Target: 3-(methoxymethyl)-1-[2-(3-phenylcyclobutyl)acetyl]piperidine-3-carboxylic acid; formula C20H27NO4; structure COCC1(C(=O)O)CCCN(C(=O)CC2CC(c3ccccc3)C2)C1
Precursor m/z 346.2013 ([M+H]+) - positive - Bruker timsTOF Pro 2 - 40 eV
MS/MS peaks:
faint [0-5%] at m/z 129.0702 [C10H9+] 117.0703 [C9H9+] 98.0970 [C6H12N+] 81.0343 [C5H5O+] 113.0603 [C6H9O2+] 105.0704 [C8H9+] 142.0867 [C7H12NO2+] 95.0496 [C6H7O+] 128.0626 [C10H8+] 94.0656 [C6H8N+].
moderate [5-30%] at m/z 127.0757 [C7H11O2+] 145.1015 [C11H13+] 143.0860 [C11H11+] 155.0860 [C12H11+].
intense [30-100%] at m/z 124.0761 [C7H10NO+] 96.0812 [C6H10N+] 91.0547 [C7H7+] 128.1074 [C7H14NO+] 156.1023 [C8H14NO2+] 174.1129 [C8H16NO3+].
CCS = 187.3
